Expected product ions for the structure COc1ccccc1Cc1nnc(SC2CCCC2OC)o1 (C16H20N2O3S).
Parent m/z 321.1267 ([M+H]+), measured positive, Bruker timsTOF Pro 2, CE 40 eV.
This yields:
m/z 99.081;100,67.055;88,121.065;30,91.055;12,65.039;10,114.997;6,109.065;5,69.070;5,93.070;3,223.054;3.
CCS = 174.9
